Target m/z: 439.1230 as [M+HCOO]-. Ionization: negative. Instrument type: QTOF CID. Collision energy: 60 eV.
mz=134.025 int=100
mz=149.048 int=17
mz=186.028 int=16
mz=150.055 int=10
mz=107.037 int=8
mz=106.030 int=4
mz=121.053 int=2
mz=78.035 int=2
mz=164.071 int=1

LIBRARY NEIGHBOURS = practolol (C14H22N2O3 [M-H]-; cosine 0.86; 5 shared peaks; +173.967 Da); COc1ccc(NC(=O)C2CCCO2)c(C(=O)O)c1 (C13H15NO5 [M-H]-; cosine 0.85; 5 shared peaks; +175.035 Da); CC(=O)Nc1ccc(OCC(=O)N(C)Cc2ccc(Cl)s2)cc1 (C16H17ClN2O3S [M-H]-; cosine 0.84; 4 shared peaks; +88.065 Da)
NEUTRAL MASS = 394.1253
CANDIDATE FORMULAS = C14H21F6N2O2P (+0.8 ppm), C18H17F3N4O3 (-1.2 ppm), C11H22F4N6OS2 (+3.9 ppm), C13H28Cl2N2O7 (-6.5 ppm), C13H23F5N4S2 (-9.2 ppm); 168 CHNOPSFCl formulas within 10 ppm
FORMULA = C18H17F3N4O3
PRECURSOR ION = C19H18F3N4O5-
FRAGMENTS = 186.028 C7H3F3N3-, 150.055 C8H8NO2-, 134.025 C7H4NO2-
RDBE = 11
SMILES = CC(=O)Nc1ccc(OCC(O)Cn2nc(C(F)(F)F)c3cnccc32)cc1
NAME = N-(4-{2-hydroxy-3-[3-(trifluoromethyl)-1H-pyrazolo[4,3-c]pyridin-1-yl]propoxy}phenyl)acetamide
